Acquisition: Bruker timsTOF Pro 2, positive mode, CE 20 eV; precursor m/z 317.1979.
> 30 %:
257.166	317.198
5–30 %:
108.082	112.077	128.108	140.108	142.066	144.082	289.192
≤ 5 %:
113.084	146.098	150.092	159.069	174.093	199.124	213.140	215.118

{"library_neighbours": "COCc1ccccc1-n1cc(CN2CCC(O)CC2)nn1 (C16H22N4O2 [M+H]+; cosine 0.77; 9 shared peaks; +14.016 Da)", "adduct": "[M+H]+", "candidate_formulas": "C17H24N4O2 (+2.2 ppm), C17H32OS2 (+3.7 ppm), C14H28ClF3N2 (+4.2 ppm); 18 CHNOPSFCl formulas within 10 ppm", "formula": "C17H24N4O2", "precursor_ion": "C17H25N4O2+", "fragments": "128.108 C7H14NO+; 112.077 C6H10NO+; 108.082 C7H10N+", "smiles": "COCc1ccccc1-n1cc(CN2CC(C)OC(C)C2)nn1"}
